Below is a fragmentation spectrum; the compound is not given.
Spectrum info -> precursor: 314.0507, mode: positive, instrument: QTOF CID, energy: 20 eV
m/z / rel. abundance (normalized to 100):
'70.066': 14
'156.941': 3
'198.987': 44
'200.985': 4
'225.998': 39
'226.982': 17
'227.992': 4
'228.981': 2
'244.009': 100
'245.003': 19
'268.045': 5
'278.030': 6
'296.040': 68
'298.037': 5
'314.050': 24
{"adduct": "[M+H]+", "neutral_mass": "313.0426", "precursor_ion": "C12H17BrN3O2+", "fragments": "296.040 C12H15BrN3O+, 244.009 C8H11BrN3O+, 198.987 C7H8BrN2+", "neutral_losses": "H2O (water) to 296.040", "formula": "C12H16BrN3O2", "rdbe": "6", "groups": "amide, alcohol, pyrimidine, aryl bromide", "smiles": "C=CC(CO)NC(=O)c1nc(C(C)C)ncc1Br"}
